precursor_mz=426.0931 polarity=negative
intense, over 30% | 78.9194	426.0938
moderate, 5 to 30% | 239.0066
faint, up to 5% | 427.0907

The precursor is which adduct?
[M-H]-
Identify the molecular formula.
C20H22BrN5O
What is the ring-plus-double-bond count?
12
What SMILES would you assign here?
Brc1cccc(C2(CNc3ccc4nnc(C5CC5)n4n3)CCOCC2)c1
What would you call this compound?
N-{[4-(3-bromophenyl)oxan-4-yl]methyl}-3-cyclopropyl-[1,2,4]triazolo[4,3-b]pyridazin-6-amine
MS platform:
Bruker timsTOF Pro 2
Which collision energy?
20/40/60 eV combined
Collision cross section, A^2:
201.6
